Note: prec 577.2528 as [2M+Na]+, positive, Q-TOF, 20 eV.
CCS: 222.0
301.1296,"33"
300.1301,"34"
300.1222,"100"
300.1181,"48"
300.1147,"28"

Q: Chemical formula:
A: C15H19NO4
Q: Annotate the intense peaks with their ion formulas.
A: 300.1181 C15H19NNaO4+
Q: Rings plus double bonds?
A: 7
